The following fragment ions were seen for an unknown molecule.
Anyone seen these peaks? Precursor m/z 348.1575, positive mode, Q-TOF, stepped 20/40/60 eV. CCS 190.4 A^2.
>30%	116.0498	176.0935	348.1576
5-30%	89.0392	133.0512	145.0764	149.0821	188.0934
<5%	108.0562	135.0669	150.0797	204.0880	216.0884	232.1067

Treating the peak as [M+H]+ leaves a neutral of 348.1575 - 1.0073 = 347.1502 Da.
Within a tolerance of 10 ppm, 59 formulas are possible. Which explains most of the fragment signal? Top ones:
C15H18FN7O2 -1.1 ppm, 98%
C18H17N7O +2.2 ppm, 98%
C16H22N5O2P -2.6 ppm, 99%
C17H22ClN5O -3.1 ppm, 99%
C13H17F4N7 +6.0 ppm, 95%
Tie-break: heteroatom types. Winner C18H17N7O (+2.2 ppm, RDBE 14); runner-up C16H22N5O2P needs more element kinds.
Which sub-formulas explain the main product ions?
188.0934 C9H10N5+, loss of C9H8N2O
176.0935 C8H10N5+, loss of C10H8N2O
133.0512 C6H5N4+, loss of C12H13N3O
116.0498 C8H6N+, loss of C10H12N6O
89.0392 C7H5+, loss of C11H13N7O
Likely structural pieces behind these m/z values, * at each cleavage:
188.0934 *CCC(*)Nc1ncnc2c1cnn2C
176.0935 *CC(*)Nc1ncnc2c1cnn2C
133.0512 *c1ncnc2c1cnn2C
116.0498 *Cc1ccc(C#N)cc1
Hence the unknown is Cn1ncc2c(NC3CCN(Cc4ccc(C#N)cc4)C3=O)ncnc21, corresponding to C18H17N7O.
